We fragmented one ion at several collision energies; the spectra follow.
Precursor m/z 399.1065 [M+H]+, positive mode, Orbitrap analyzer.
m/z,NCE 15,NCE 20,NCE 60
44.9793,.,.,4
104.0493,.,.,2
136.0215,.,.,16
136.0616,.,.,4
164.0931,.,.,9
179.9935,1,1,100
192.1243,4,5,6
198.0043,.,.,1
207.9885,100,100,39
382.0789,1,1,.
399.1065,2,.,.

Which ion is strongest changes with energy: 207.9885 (C9H6NOS2+) at the low end, 179.9935 (C8H6NS2+) at the high end.
1. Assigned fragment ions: 207.9885 C9H6NOS2+; 179.9935 C8H6NS2+; 136.0215 C7H6NS+
2. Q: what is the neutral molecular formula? C18H18N6OS2
3. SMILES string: CCN(CC)c1ncc(C#N)c(NC(=O)CSc2nc3ccccc3s2)n1
4. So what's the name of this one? 2-(1,3-benzothiazol-2-ylsulfanyl)-N-[5-cyano-2-(diethylamino)-4-pyrimidinyl]acetamide
